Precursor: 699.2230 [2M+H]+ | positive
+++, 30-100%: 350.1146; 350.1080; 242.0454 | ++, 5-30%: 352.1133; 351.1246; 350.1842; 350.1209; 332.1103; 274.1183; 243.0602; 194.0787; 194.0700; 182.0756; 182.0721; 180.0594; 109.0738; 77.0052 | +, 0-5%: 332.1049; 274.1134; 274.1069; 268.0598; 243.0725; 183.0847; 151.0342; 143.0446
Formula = C14H18F3N3O2S
Fragments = 350.1146 C14H19F3N3O2S+, 274.1183 C12H18F2N3S+, 242.0454 C8H11F3NO2S+, 194.0787 C8H11F3NO+, 180.0594 C8H10N3S+, 77.0052 C2H5OS+
Smiles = Cn1cc(C2CS(=O)CCN2C(=O)CC2(C(F)(F)F)CC2)cn1
Instrument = Bruker timsTOF Pro 2
Collision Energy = 40 eV
Ccs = 252.5
